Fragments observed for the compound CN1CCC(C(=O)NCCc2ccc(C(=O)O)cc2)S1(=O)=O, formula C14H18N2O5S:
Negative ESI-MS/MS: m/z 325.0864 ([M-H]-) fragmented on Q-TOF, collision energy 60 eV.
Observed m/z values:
- tall (over 30%): 63.9632; 90.9865
- medium (5 to 30%): 70.0302; 91.0558; 103.0548
- short (up to 5%): 64.9722; 113.0719
